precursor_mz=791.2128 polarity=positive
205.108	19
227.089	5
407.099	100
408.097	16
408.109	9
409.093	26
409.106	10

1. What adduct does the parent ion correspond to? [2M+Na]+
2. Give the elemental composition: C18H17ClN6O2
3. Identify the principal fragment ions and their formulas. 205.108 C10H13N4O+
4. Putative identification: 2-(4-{[3-(4-chlorophenyl)-1,2,4-oxadiazol-5-yl]methyl}piperazine-1-carbonyl)pyrazine
5. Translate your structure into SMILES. O=C(c1cnccn1)N1CCN(Cc2nc(-c3ccc(Cl)cc3)no2)CC1
6. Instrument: Bruker timsTOF Pro 2
7. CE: stepped 20/40/60 eV
8. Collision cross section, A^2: 253.9
